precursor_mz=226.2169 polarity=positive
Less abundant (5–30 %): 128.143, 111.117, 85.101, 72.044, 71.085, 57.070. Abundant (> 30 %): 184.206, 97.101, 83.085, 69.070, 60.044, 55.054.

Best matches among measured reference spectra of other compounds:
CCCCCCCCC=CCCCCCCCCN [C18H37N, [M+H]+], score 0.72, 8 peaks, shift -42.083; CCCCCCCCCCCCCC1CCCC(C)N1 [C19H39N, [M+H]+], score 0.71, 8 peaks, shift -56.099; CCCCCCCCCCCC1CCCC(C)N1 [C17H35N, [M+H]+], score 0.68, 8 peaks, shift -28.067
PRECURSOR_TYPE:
[M+H-H2O]+
Formula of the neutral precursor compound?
C14H29NO2
Identify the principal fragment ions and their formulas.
184.206 C12H26N+, 97.101 C7H13+, 83.085 C6H11+, 72.044 C3H6NO+, 69.070 C5H9+, 60.044 C2H6NO+, 57.070 C4H9+, 55.054 C4H7+
Hallmark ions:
57.070 = butyl cation
Elucidated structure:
CC(=O)NCCCCCCCCCC(C)(C)O
Compound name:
N-(10-hydroxy-10-methylundecyl)acetamide
MS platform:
Orbitrap ID-X
Energy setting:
NCE 30%
